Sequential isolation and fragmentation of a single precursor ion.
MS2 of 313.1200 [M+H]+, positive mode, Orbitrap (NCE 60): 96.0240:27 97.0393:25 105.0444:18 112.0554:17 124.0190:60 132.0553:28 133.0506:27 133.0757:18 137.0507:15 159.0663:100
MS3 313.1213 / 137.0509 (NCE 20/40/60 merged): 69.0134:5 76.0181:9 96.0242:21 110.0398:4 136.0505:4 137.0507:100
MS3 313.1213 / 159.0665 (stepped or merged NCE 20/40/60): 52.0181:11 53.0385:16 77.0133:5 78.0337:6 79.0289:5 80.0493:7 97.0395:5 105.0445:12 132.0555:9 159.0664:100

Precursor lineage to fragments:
C15H14FN6O+, minus C8H8N4O gives C7H6FN2+
C15H14FN6O+, minus C7H7FN2O gives C8H7N4+
What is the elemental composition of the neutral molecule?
C15H13FN6O
Output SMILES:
CN(C(=O)c1ccncc1F)C1CN(c2nccnc2C#N)C1
